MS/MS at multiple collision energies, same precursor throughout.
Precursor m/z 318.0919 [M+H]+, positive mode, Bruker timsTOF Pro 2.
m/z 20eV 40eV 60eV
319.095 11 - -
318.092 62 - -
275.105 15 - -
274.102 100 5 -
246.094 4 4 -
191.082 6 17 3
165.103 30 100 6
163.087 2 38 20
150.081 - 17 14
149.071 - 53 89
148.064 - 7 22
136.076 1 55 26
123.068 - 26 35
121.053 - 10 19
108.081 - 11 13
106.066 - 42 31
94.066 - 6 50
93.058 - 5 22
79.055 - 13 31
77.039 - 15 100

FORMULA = C15H15N3O3S
SMILES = c1(C)c(Cn2nc(-c3cccs3)oc2=O)ncc(C)c1OC
NAME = 3-[(4-methoxy-3,5-dimethylpyridin-2-yl)methyl]-5-(thiophen-2-yl)-2,3-dihydro-1,3,4-oxadiazol-2-one
